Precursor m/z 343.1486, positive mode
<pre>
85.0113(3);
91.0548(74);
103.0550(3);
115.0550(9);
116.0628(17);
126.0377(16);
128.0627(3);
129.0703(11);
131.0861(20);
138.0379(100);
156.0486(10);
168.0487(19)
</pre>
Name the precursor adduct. [M+H]+. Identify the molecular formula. C19H22N2O2S. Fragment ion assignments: 168.0487 C8H10NOS+, 138.0379 C7H8NS+, 131.0861 C10H11+, 116.0628 C9H8+, 91.0548 C7H7+. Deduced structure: C=CCC(C(=O)NCCc1nc2c(s1)COCC2)c1ccccc1. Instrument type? Bruker timsTOF Pro 2. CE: 60 eV.
